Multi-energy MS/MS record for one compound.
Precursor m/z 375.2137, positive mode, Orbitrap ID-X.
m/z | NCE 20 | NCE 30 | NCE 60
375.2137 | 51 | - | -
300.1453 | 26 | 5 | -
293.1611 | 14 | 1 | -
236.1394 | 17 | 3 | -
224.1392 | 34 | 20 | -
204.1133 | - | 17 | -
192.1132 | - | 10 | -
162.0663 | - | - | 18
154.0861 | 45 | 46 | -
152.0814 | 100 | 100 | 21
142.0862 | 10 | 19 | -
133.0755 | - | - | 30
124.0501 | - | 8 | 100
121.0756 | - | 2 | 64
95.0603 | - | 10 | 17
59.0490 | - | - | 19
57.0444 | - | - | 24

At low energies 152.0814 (C7H10N3O+) dominates the spectrum; 124.0501 (C5H6N3O+) does so at high energies.
What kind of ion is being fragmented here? [M+H]+
Which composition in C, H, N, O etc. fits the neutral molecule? C18H26N6O3
Elucidated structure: CCOc1cc(NCC2CC(=O)N(CCOC)C2c2cnn(C)c2)ncn1
